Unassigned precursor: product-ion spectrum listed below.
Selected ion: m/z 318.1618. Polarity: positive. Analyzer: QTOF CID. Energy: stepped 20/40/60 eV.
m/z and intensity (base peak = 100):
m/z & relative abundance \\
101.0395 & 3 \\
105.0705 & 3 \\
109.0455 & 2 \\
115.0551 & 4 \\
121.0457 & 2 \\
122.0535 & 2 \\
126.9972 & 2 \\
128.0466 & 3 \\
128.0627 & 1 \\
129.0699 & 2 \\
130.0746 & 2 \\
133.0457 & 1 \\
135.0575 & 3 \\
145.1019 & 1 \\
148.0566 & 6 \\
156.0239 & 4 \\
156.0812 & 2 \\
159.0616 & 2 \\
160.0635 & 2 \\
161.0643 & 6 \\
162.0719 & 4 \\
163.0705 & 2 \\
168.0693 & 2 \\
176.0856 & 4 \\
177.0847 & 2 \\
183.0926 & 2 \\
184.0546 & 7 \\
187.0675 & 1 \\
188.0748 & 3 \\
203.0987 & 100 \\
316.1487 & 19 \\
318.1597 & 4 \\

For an [M+H]+ ion, the uncharged species has mass 318.1618 - 1.0073 = 317.1545 Da.
Formula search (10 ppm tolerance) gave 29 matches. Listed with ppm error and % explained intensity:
C18H24NO2P +0.2 ppm, 82%
C8H22F2N7O2P +1.4 ppm, 86%
C17H20FN3O2 +1.8 ppm, 95%
C17H20FN3O2 (+1.8 ppm, RDBE 9) gives the best fit to the product ions.
Consistent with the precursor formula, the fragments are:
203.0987 C12H12FN2+, loss of C5H9NO2
184.0546 C12H7FN+, loss of C5H14N2O2
161.0643 C10H8FN+, loss of C7H13N2O2
156.0239 C10H3FN+, loss of C7H18N2O2
148.0566 C9H7FN+, loss of C8H14N2O2
Fragment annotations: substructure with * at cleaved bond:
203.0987 *C(C)c1ccc(-n2cc(C)cn2)c(F)c1
Spectrum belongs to N-{1-[3-fluoro-4-(4-methyl-1H-pyrazol-1-yl)phenyl]ethyl}oxolane-2-carboxamide (C17H20FN3O2); structure given as Cc1cnn(-c2ccc(C(C)NC(=O)C3CCCO3)cc2F)c1.
